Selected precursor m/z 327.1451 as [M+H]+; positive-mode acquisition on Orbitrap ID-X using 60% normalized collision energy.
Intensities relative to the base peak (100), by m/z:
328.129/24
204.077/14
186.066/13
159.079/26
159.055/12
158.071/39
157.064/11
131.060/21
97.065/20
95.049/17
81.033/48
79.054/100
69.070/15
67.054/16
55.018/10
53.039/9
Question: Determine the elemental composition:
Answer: C17H18N4O3
Question: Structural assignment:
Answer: NC(=O)c1ccn(-c2ccc(NC(=O)C3CC4CCC3O4)cc2)n1
